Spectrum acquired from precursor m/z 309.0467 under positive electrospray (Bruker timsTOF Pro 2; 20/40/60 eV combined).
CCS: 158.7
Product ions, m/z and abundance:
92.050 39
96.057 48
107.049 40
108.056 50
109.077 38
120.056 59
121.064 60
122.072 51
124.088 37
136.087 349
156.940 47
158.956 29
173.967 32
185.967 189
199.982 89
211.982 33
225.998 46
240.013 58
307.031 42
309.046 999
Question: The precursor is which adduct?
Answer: [M+H]+
Question: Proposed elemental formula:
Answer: C11H13BrN6
Question: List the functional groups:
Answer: aniline nitrogen, piperidine, pyrimidine, aryl bromide
Question: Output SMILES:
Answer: Brc1cnc(N2CCCC(c3nnc[nH]3)C2)nc1
